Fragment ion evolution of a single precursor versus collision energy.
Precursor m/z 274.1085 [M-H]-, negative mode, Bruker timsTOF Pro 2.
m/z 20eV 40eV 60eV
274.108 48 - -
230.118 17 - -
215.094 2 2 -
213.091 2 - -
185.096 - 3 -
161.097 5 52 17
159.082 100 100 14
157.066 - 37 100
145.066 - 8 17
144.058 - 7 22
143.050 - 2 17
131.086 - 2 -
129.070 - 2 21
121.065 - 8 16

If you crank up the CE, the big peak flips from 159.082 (C11H11O-) to 157.066 (C11H9O-).
formula	C15H17NO4
smiles	Cc1ccc(C)c2c(C)c(C(=O)NC(C)C(=O)O)oc12
